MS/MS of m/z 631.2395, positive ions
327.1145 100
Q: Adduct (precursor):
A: [2M+Na]+
Q: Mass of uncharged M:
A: 304.1245
Q: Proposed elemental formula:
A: C16H20N2O2S
Q: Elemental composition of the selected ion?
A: C32H40N4NaO4S2+
Q: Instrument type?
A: Bruker timsTOF Pro 2
Q: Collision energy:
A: 20 eV
Q: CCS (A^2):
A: 251.3
